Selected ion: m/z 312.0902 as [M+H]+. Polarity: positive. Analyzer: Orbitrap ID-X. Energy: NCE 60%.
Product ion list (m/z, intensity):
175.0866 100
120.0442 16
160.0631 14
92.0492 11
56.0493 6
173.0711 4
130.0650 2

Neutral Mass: 311.0825
Precursor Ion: C17H15ClN3O+
Fragments: 175.0866 C10H11N2O+; 173.0711 C10H9N2O+
Formula: C17H14ClN3O
Rdbe: 12
Smiles: CCc1nc2ccccc2c(=O)n1N=Cc1ccc(Cl)cc1
